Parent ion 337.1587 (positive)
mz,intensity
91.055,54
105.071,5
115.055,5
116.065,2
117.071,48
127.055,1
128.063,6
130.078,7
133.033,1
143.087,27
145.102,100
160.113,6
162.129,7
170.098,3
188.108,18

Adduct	[M+H]+
Formula	C17H24N2O3S
Fragments	145.102 C11H13+, 117.071 C9H9+, 91.055 C7H7+
Diagnostic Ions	91.055 = benzyl/tropylium
Smiles	O=C(NCC1CCS(=O)(=O)C1)N1CCC(Cc2ccccc2)C1
Instrument	Bruker timsTOF Pro 2
Collision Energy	40 eV
Ccs	182.0
